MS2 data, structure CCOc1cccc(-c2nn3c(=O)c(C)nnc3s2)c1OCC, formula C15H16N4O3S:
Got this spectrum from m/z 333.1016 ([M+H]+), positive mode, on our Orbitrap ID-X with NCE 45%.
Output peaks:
<ms2>
<peak mz="289.039" h="100" label="C12H9N4O3S+"/>
<peak mz="261.044" h="70" label="C11H9N4O2S+"/>
<peak mz="143.015" h="44"/>
<peak mz="162.055" h="25"/>
<peak mz="135.031" h="24"/>
<peak mz="248.036" h="24"/>
<peak mz="115.020" h="22"/>
<peak mz="276.031" h="21" label="C11H8N4O3S+"/>
<peak mz="121.040" h="17"/>
<peak mz="163.063" h="13"/>
<peak mz="260.036" h="12"/>
<peak mz="249.044" h="12" label="C10H9N4O2S+"/>
<peak mz="277.076" h="11" label="C12H13N4O2S+"/>
<peak mz="73.993" h="11"/>
<peak mz="218.093" h="11"/>
<peak mz="305.070" h="10" label="C13H13N4O3S+"/>
<peak mz="190.061" h="10"/>
<peak mz="99.001" h="10"/>
<peak mz="82.040" h="8"/>
<peak mz="333.102" h="8" label="C15H17N4O3S+"/>
</ms2>
